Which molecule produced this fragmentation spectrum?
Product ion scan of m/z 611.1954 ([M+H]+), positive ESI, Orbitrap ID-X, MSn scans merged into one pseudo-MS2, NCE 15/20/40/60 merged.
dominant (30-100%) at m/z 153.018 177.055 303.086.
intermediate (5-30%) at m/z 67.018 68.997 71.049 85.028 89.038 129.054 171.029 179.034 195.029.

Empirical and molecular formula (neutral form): C28H34O15. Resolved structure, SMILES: CC1OC(OC2C(Oc3cc(O)c4c(c3)OC(c3ccc(OC)c(O)c3)CC4=O)OC(CO)C(O)C2O)C(O)C(O)C1O. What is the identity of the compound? Neohesperidin. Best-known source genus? Citrus.
